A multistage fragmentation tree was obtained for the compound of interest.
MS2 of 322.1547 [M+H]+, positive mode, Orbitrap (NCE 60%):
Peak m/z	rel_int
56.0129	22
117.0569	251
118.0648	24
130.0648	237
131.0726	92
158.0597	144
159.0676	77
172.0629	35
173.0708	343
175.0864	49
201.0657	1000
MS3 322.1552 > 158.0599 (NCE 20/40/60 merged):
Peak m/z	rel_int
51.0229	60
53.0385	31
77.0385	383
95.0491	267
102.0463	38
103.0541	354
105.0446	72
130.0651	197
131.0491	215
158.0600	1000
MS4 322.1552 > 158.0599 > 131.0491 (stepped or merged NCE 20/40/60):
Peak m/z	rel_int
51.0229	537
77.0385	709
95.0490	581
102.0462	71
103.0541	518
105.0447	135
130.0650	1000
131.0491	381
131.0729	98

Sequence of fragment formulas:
C19H20N3O2+ -(C9H12N2O)-> C10H8NO+ -(CHN)-> C9H7O+
Formula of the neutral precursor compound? C19H19N3O2
Structure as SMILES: N(Cc1ccc(-c2ccco2)nc1)C(=O)NCCc1ccccc1
